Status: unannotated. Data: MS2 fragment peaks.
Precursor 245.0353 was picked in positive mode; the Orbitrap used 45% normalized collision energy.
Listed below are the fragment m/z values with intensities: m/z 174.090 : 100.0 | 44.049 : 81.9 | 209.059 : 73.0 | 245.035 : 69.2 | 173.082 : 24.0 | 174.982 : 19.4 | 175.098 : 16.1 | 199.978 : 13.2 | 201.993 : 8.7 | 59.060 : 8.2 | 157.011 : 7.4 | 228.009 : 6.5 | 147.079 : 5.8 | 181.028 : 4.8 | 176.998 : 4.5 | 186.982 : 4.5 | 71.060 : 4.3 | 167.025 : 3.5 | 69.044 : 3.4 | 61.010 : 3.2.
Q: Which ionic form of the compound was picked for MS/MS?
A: [M+H]+
Q: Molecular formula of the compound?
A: C9H10Cl2N4
Q: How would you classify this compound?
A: Benzene and substituted derivatives / Halobenzenes
Q: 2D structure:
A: Nc1cc(Cl)c(NC2=NCCN2)c(Cl)c1
Q: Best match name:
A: apraclonidine
